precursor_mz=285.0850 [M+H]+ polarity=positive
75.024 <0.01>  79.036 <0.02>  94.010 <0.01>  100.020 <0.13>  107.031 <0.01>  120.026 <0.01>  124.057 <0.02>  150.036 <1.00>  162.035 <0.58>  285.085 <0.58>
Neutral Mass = 284.0773
Formula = C13H11F3N2O2
Fragments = 162.035 C9H5FNO+; 150.036 C5H6F2NO2+; 100.020 C4H3FNO+
Groups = amide, alcohol, benzene ring, indole, aryl fluoride
Smiles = O=C(c1cc2cc(F)ccc2[nH]1)N1CC(O)(C(F)F)C1
Instrument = Bruker timsTOF Pro 2
Collision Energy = 20 eV
Ccs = 161.7
